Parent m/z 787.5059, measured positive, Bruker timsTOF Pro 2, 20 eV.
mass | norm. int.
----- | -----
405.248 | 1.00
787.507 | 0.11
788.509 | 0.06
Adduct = [2M+Na]+
Formula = C19H34N4O4
